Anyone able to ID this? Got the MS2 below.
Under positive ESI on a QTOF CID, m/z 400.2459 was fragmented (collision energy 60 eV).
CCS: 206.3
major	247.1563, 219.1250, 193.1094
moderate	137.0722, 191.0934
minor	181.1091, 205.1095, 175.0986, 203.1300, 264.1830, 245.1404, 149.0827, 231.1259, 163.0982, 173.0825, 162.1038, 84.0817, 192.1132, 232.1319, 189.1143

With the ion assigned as [M+H]+, the free molecule has mass 400.2459 - 1.0073 = 399.2386.
The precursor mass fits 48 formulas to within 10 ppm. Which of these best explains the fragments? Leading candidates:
C20H29N7O2 +0.9 ppm, 100%
C17H30FN7O3 -2.0 ppm, 99%
C20H37N3OS2 +2.1 ppm, 99%
C19H33N3O6 +4.2 ppm, 99%
C20H34FN3O2S +7.6 ppm, 100%
Fragment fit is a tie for C20H29N7O2 and C20H34FN3O2S. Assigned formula C20H29N7O2 (+0.9 ppm, RDBE 10).
Breaking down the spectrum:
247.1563 C13H19N4O+, loss of C7H11N3O
219.1250 C11H15N4O+, loss of C9H15N3O
193.1094 C9H13N4O+, loss of C11H17N3O
191.0934 C9H11N4O+, loss of C11H19N3O
137.0722 C7H9N2O+, loss of C13H21N5O
The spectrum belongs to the C20H29N7O2 compound CC(C)c1cc(C(=O)NC2CCCN(c3cc(N4CCOCC4)ncn3)C2)n[nH]1.
